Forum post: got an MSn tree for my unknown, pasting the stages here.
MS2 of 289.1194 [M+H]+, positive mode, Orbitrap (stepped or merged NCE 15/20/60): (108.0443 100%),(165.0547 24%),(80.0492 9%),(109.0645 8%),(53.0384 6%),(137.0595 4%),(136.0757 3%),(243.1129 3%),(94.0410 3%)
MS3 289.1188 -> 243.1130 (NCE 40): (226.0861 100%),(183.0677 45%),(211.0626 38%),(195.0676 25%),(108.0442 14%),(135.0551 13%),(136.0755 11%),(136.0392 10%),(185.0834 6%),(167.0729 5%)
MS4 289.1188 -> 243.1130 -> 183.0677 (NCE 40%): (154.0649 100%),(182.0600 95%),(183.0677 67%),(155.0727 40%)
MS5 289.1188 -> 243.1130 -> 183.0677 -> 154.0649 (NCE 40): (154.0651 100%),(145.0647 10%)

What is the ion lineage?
C15H17N2O4+ -(CH2O2)-> C14H15N2O2+
- What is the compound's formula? C15H16N2O4
- Please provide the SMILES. COc1ccc(C(NC(=O)c2c[nH]cc2C)C(=O)O)cc1
